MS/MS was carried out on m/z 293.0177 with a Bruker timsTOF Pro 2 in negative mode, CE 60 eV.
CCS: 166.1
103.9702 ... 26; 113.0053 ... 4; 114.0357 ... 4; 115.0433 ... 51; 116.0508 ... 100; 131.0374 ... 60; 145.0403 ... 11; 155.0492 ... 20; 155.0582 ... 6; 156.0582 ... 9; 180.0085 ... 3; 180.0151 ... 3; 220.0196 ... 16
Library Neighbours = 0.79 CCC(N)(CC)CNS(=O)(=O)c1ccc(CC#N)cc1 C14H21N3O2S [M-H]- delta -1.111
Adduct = [M-H]-
Formula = C11H10N4O2S2
Precursor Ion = C11H9N4O2S2-
Fragments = 116.0508 C8H6N-; 115.0433 C8H5N-; 114.0357 C8H4N-
Smiles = Cc1nnc(NS(=O)(=O)c2ccc(CC#N)cc2)s1
